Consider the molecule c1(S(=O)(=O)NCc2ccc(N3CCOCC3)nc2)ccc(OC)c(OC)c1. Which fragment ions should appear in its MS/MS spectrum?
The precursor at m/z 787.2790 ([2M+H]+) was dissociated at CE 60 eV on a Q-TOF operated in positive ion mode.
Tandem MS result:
{165.103; 0.348 (C9H13N2O+) | 166.100; 0.026 | 177.104; 0.405 | 202.025; 0.035 | 394.143; 1.000 (C18H24N3O5S+)}
